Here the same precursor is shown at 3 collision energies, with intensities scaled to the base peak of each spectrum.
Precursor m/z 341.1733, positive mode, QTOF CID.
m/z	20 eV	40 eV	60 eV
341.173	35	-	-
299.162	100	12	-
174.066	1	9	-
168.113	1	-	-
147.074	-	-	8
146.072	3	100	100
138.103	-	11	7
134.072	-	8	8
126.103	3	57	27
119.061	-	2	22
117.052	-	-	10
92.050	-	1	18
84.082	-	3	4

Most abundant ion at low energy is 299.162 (C15H19N6O+); at high energy it is 146.072 (C8H8N3+).
adduct	[M+H]+
fragments	299.162 C15H19N6O+, 146.072 C8H8N3+, 138.103 C7H12N3+, 126.103 C6H12N3+, 119.061 C7H7N2+, 92.050 C6H6N+
formula	C17H20N6O2
smiles	N1(C(C)=O)CCCC(c2noc(Cn3ncc4cc(C)cnc43)n2)C1
